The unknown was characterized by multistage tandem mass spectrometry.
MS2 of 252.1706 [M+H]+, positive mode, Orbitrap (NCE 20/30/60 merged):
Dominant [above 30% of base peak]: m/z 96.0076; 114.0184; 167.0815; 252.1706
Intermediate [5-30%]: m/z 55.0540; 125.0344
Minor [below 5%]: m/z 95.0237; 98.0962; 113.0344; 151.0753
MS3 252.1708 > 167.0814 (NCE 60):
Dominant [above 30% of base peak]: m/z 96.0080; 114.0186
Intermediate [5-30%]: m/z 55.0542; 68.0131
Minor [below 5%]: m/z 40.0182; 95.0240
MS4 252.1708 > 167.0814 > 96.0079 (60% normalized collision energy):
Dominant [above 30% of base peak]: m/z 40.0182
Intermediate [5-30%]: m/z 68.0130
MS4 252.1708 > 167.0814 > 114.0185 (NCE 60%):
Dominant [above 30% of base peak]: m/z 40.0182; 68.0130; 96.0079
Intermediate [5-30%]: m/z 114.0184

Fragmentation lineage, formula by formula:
C13H22N3O2+ -(C5H11N)-> C8H11N2O2+ -(C4H9N)-> C4H2NO2+
Question: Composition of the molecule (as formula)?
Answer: C13H21N3O2
Question: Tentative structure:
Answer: CC(CNC(=O)c1cocn1)CN1CCCCC1
